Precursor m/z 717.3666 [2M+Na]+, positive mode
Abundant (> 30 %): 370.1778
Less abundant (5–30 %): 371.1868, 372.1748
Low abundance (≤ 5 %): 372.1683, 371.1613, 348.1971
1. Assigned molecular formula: C15H29N3O4S
2. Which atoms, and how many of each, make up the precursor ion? C30H58N6NaO8S2+
3. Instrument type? Bruker timsTOF Pro 2
4. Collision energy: 20 eV
5. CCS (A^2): 262.0
